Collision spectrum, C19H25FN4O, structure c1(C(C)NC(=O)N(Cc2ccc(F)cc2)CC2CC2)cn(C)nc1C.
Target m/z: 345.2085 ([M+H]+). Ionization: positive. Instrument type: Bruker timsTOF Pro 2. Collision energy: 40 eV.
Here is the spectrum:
strong (>30%): 97.076 109.045 123.092 166.098
medium (5-30%): 70.029
weak (<5%): 82.065
